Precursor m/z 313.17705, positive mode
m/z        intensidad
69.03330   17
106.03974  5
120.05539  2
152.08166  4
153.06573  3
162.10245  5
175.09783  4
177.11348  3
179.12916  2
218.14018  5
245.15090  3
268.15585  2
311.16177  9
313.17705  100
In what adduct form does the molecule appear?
[M+H]+
Candidate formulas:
C16H20N6O (-0.3 ppm), C12H25FN2O6 (+0.3 ppm), C18H23F3O (-1.0 ppm), C14H30FO2PS (+3.1 ppm); 16 CHNOPSFCl formulas within 5 ppm
Molecular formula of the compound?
C16H20N6O
Give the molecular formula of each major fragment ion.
162.10245 C9H12N3+; 106.03974 C5H4N3+; 69.03330 C4H5O+
Groups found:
amide; piperidine; pyrazole; pyrimidine
Inferred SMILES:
N1(c2cncnc2-n2cc(NC(=O)C3CC3)cn2)CCCCC1
Putative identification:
N-{1-[5-(PIPERIDIN-1-YL)PYRIMIDIN-4-YL]-1H-PYRAZOL-4-YL}CYCLOPROPANECARBOXAMIDE
Instrument:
Orbitrap ID-X
Energy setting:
NCE 20/45/60 merged
